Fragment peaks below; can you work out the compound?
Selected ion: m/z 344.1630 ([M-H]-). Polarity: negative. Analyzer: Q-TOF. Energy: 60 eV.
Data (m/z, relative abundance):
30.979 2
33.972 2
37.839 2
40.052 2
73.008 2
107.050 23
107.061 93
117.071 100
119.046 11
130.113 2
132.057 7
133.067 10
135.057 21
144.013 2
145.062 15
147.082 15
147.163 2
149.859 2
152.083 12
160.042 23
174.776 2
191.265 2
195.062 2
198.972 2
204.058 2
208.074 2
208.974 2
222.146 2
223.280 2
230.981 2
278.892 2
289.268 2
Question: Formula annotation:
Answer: C18H23N3O4
Question: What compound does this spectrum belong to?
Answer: 3-[2-(3,5-dimethyl-1H-pyrazol-1-yl)acetamido]-3-(3-methoxyphenyl)butanoic acid
Question: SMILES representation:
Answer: COc1cccc(C(C)(CC(=O)O)NC(=O)Cn2nc(C)cc2C)c1
